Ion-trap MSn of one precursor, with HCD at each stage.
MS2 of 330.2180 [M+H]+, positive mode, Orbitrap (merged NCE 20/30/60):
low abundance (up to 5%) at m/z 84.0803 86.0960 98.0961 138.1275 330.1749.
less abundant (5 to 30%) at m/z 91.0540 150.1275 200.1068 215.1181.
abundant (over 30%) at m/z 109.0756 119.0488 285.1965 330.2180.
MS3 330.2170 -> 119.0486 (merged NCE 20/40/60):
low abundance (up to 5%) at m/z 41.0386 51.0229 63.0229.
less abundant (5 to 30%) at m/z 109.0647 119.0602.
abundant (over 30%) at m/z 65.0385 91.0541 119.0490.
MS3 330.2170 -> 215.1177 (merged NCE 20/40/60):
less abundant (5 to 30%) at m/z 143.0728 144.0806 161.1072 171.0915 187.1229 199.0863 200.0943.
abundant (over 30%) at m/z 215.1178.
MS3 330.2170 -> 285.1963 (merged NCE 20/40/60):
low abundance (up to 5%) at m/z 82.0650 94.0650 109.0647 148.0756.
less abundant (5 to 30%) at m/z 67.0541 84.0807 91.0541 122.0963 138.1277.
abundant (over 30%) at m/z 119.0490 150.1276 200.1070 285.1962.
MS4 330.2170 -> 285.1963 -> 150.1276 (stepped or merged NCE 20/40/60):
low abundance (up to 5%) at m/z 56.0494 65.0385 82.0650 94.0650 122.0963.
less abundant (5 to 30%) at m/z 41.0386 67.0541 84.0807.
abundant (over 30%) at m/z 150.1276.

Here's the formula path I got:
C19H28N3O2+ -(C11H21N3O)-> C8H7O+
C19H28N3O2+ -(C6H13NO)-> C13H15N2O+
C19H28N3O2+ -(CH3NO)-> C18H25N2O+ -(C8H9NO)-> C10H16N+
Formula	C19H27N3O2
Smiles	Cc1ccc(C(=O)N2CCC(C(N)=O)(N3CCCCC3)CC2)cc1
